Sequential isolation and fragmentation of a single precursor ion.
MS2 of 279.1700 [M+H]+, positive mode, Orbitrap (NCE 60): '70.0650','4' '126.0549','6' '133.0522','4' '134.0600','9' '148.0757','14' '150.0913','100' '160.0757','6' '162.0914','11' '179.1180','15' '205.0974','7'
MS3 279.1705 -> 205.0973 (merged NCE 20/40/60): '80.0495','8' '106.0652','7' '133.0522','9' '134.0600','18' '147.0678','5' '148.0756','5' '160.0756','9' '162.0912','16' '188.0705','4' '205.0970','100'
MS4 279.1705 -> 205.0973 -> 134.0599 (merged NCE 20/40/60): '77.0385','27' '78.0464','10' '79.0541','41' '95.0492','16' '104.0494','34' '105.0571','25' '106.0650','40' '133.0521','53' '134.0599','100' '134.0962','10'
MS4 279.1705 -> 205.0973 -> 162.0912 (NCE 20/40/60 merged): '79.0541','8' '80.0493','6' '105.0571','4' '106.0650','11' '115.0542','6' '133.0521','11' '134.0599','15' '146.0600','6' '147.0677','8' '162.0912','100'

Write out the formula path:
C15H23N2O3+ -(C4H10O)-> C11H13N2O2+ -(C3H5NO)-> C8H8NO+
C15H23N2O3+ -(C4H10O)-> C11H13N2O2+ -(CHNO)-> C10H12NO+
State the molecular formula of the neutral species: C15H22N2O3. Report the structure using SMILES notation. CC(C)(C)OC(=O)N1CCCC(c2cccc(=O)[nH]2)C1.
